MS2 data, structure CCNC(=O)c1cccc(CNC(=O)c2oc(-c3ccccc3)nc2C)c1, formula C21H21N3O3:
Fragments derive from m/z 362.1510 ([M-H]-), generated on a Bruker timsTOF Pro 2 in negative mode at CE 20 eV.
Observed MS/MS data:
117.0339; 3
158.0609; 9
175.0872; 5
203.0824; 100
362.1518; 15
Collision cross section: 196.9
